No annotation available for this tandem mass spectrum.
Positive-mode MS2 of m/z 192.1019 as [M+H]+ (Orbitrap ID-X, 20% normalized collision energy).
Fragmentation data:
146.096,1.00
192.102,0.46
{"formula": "C11H13NO2", "smiles": "O=C(O)C1CCCN1c1ccccc1"}
